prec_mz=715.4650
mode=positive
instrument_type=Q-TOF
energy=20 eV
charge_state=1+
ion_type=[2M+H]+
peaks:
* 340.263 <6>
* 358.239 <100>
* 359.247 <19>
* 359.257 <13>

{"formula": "C18H27N7O"}
